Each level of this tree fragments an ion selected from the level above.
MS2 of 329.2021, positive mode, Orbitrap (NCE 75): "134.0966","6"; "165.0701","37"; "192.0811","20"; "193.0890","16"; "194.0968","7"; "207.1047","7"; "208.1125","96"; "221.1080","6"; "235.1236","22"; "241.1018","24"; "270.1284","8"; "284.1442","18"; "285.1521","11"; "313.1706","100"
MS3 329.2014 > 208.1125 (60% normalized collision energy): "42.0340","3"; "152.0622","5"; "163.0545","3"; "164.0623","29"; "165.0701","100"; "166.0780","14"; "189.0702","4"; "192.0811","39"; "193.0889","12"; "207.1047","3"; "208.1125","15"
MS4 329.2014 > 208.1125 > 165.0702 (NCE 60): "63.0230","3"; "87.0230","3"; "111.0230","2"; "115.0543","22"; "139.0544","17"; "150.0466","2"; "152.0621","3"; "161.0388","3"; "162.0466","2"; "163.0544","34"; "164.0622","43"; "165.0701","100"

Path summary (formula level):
C23H25N2+ -(C8H11N)-> C15H14N+ -(C2H5N)-> C13H9+
- Ion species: [M]+
- Formula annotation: C23H25N2+
- Compound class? Benzenoids > Benzene and substituted derivatives > Diphenylmethanes
- Title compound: Malachite green cation
- Which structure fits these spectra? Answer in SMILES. CN(C)c1ccc(C(=C2C=CC(=[N+](C)C)C=C2)c2ccccc2)cc1
